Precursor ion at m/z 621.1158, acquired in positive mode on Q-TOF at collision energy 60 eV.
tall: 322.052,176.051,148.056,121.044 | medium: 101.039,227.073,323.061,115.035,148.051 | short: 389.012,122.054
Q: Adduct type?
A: [2M+Na]+
Q: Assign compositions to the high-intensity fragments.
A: 322.052 C13H14FNNaO4S+; 176.051 C10H7FNO+; 148.056 C9H7FN+
Q: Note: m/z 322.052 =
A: C13H14FNNaO4S+
Q: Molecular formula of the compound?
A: C13H14FNO4S
Q: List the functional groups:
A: sulfone; methoxy; benzene ring; aryl fluoride
Q: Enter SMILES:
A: COCCS(=O)(=O)Cc1coc(-c2ccc(F)cc2)n1
